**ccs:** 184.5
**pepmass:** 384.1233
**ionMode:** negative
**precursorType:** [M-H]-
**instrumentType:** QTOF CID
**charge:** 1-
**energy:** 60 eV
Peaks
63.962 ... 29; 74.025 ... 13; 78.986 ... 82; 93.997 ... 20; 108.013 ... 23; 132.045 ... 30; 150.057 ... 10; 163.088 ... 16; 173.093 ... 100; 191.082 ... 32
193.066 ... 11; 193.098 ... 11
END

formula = C16H23N3O6S
smiles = CS(=O)(=O)N(CC(=O)O)CC1CN(C(=O)CCc2ccncc2)CCO1
